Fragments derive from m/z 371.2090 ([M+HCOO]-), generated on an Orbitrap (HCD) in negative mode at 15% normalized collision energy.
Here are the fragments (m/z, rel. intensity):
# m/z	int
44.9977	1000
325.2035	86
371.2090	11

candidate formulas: C19H26N4O (+0.4 ppm), C11H28ClFN8 (-0.5 ppm), C9H24F2N10O (+1.6 ppm), C11H30N6O3S (+2.4 ppm), C16H27FN4O2 (-3.1 ppm); 10 CHNOPSFCl formulas within 5 ppm
formula: C19H26N4O
rdbe: 9
smiles: CCc1cccc(CC(=O)NCC2CNCC2c2cncn2C)c1
name: rac-2-(3-ethylphenyl)-N-{[(3R,4R)-4-(1-methyl-1H-imidazol-5-yl)pyrrolidin-3-yl]methyl}acetamide
